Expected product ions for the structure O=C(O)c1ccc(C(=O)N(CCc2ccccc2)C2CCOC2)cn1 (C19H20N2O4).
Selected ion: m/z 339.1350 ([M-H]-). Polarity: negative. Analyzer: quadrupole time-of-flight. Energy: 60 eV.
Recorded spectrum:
78.0359 | 100 "C5H4N-" / 91.0560 | 22 "C7H7-" / 94.0300 | 20 "C5H4NO-" / 105.0209 | 20 / 119.0246 | 61 "C6H3N2O-" / 160.0261 | 16 / 166.0653 | 10 "C12H8N-" / 168.0800 | 14
